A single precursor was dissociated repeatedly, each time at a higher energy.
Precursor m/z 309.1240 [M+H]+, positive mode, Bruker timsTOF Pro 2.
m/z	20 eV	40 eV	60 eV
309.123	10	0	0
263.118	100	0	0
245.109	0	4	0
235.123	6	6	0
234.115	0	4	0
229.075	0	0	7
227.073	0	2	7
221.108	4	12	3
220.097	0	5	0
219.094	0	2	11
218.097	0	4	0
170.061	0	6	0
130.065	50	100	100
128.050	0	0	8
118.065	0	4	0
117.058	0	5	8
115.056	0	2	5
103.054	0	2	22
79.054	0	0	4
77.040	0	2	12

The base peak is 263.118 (C17H15N2O+) when the collision energy is low and 130.065 (C9H8N+) when it is high.
Major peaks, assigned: 263.118 C17H15N2O+, 221.108 C15H13N2+, 219.094 C15H11N2+, 130.065 C9H8N+, 103.054 C8H7+, 77.040 C6H5+. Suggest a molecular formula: C18H16N2O3. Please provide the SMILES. O=C(O)Cc1cccc(NC(=O)Cc2c[nH]c3ccccc23)c1.
